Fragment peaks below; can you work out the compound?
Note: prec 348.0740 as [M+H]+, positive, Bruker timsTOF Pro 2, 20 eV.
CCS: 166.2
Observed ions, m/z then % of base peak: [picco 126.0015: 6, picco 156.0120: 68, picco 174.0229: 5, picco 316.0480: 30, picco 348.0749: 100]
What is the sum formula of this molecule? C12H12F3N5O2S
What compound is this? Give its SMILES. n1nc2n(c1C(F)(F)F)CCN(C(=O)c1csc(COC)n1)C2
What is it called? 2-(methoxymethyl)-4-[3-(trifluoromethyl)-5H,6H,7H,8H-[1,2,4]triazolo[4,3-a]pyrazine-7-carbonyl]-1,3-thiazole
